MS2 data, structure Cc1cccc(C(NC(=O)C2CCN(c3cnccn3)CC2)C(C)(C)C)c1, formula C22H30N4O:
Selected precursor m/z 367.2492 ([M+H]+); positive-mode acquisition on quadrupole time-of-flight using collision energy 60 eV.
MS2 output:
big peaks (above 30% of base peak):
105.0707 [C8H9+], 119.0864, 122.0720 [C6H8N3+], 162.1033 [C9H12N3+], 163.1113 [C11H15O+]
mid-size peaks (5-30%):
77.0395 [C6H5+], 79.0547 [C6H7+], 81.0455 [C4H5N2+], 91.0546 [C7H7+], 103.0549 [C8H7+], 108.0576 [C5H6N3+], 109.0643 [C7H9O+], 117.0706, 120.0565 [C6H6N3+], 134.0720 [C7H8N3+], 135.0798 [C9H11O+]
Collision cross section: 185.1
